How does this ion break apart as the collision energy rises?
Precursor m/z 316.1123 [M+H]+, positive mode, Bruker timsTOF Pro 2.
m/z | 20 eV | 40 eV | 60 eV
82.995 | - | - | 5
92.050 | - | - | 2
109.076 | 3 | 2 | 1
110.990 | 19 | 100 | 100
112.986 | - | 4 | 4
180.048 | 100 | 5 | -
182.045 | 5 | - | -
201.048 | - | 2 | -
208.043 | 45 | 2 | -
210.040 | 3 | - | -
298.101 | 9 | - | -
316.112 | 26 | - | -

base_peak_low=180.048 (C9H10NOS+); base_peak_high=110.990 (C5H3OS+)
FORMULA: C16H17N3O2S
SMILES: Cc1ccnc(NC(=O)C2CCCN2C(=O)c2cccs2)c1
